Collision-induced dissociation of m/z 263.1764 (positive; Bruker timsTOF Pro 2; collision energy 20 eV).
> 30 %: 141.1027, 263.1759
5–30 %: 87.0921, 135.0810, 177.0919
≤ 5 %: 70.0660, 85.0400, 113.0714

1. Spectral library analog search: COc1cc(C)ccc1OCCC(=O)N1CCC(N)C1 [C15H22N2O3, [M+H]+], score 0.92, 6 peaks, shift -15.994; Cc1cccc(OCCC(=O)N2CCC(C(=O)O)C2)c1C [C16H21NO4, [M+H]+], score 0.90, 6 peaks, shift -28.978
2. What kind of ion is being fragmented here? [M+H]+
3. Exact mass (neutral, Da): 262.1681
4. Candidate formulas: C8H22N8S (+1.2 ppm), C13H27O3P (-2.5 ppm), C15H22N2O2 (+3.8 ppm), C10H23ClN6 (+7.1 ppm), C8H19FN8O (+9.7 ppm); 8 CHNOPSFCl formulas within 10 ppm
5. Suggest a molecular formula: C15H22N2O2
6. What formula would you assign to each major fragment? 177.0919 C11H13O2+, 141.1027 C7H13N2O+, 87.0921 C4H11N2+
7. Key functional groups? amide, primary amine, benzene ring, pyrrolidine
8. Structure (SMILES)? Cc1ccc(OCCC(=O)N2CCC(N)C2)c(C)c1
